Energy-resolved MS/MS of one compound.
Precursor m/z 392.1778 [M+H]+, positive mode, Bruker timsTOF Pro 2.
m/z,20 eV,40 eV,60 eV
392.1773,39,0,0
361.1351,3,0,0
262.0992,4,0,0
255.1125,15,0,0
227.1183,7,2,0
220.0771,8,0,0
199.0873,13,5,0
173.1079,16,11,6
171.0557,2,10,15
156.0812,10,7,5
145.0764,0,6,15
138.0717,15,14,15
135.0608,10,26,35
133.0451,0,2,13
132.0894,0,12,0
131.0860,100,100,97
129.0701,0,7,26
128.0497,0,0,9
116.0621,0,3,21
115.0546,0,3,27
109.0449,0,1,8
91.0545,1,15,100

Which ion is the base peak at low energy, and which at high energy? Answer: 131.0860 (C10H11+) and 91.0545 (C7H7+), respectively.
{"fragments": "255.1125 C15H15N2O2+, 171.0557 C10H7N2O+, 145.0764 C9H9N2+, 138.0717 C8H9FN+, 135.0608 C9H8F+, 133.0451 C9H6F+, 131.0860 C10H11+, 129.0701 C10H9+", "formula": "C23H22FN3O2", "smiles": "CN1C(=O)CC(c2nc(C3CCCc4ccccc43)no2)C1c1ccc(F)cc1"}
